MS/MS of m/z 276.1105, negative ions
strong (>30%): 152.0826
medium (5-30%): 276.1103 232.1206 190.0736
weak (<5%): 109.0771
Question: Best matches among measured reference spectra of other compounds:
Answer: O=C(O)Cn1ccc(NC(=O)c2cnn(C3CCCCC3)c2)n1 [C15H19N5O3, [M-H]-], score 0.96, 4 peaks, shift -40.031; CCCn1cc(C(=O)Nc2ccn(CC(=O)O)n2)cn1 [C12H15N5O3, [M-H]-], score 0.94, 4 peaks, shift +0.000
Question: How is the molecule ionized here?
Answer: [M-H]-
Question: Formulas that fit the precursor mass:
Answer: C12H15N5O3 (+1.0 ppm), C9H19ClF3N3O (+3.3 ppm), C7H15F4N5O2 (+5.7 ppm), C10H12FN9 (-7.9 ppm); 16 CHNOPSFCl formulas within 10 ppm
Question: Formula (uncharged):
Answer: C12H15N5O3
Question: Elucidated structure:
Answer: CC(C)n1ccc(C(=O)Nc2ccn(CC(=O)O)n2)n1
Question: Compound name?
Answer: 2-{3-[1-(propan-2-yl)-1H-pyrazole-3-amido]-1H-pyrazol-1-yl}acetic acid
Question: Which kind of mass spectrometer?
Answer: Bruker timsTOF Pro 2
Question: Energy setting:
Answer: 20 eV
Question: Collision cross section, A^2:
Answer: 179.5
